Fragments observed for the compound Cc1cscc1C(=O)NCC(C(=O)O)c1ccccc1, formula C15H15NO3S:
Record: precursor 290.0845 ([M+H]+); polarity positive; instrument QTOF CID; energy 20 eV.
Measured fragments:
Peak m/z	rel. int.	assignment
125.007	1.00	C6H5OS+
148.077	0.04	C9H10NO+
154.033	0.04	C7H8NOS+
244.080	0.09	C14H14NOS+
272.075	0.17	C15H14NO2S+
